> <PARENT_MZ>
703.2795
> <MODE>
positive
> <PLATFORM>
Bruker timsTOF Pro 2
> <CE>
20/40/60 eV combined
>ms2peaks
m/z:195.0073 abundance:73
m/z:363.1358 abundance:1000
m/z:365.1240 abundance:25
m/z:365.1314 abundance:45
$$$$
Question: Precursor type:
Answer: [2M+Na]+
Question: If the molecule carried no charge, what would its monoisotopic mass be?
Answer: 340.1457
Question: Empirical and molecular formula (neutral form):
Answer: C16H24N2O4S
Question: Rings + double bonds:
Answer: 6
